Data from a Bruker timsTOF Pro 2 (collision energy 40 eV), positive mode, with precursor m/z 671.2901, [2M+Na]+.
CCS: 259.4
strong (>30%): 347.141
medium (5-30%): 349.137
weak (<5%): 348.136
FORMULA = C16H24N2O3S
